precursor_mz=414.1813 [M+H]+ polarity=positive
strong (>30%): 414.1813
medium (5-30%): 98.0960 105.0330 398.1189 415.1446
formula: C25H23N3O3
precursor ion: C25H24N3O3+
fragments: 105.0330 C7H5O+
class: Benzimidazoles
smiles: COC(=O)c1ccc2c(c1)nc(NC(=O)c1ccccc1)n2CCCc1ccccc1
instrument: Orbitrap ID-X
collision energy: 20% (normalized)
